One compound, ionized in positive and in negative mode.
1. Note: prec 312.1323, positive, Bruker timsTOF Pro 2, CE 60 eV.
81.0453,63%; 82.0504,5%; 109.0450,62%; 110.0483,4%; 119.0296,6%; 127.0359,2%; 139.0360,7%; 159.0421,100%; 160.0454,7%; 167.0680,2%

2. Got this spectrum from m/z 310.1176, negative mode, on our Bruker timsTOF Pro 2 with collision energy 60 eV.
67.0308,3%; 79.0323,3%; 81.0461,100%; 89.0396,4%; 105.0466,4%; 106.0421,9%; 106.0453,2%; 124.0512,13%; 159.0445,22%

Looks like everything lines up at 311.1250 from 312.1323 as [M+H]+, 311.1249 from 310.1176 as [M-H]- neutral.
Which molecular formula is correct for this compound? C15H16F3N3O
Fragment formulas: from the [M+H]+ precursor, 159.0421 C8H6F3+, 119.0296 C8H4F+, 109.0450 C7H6F+
Write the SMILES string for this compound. CC(Cc1ccc(C(F)(F)F)cc1)NC(=O)Cc1ncc[nH]1
